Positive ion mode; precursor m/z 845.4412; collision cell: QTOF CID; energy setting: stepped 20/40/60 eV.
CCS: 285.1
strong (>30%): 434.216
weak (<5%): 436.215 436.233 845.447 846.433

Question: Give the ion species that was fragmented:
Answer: [2M+Na]+
Question: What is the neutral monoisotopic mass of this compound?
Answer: 411.2270
Question: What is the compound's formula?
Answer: C22H29N5O3
Question: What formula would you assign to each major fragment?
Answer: 434.216 C22H29N5NaO3+
